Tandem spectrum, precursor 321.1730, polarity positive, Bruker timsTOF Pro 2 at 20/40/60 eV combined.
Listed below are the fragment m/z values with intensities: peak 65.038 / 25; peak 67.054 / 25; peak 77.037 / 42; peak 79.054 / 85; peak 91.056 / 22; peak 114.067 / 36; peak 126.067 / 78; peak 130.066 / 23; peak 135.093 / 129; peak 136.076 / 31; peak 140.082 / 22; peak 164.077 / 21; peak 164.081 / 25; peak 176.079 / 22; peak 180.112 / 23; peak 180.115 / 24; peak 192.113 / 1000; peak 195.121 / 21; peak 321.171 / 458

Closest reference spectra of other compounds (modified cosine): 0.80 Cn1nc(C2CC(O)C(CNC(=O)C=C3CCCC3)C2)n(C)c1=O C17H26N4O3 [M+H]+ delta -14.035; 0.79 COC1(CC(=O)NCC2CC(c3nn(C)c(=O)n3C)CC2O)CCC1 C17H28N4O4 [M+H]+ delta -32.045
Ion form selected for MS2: [M+H-H2O]+
Which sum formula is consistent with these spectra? C16H23FN4O3
The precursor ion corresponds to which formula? C16H22FN4O2+
Structure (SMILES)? C1CCC1=C(F)C(=O)NCC1CC(c2nn(C)c(=O)n2C)CC1O
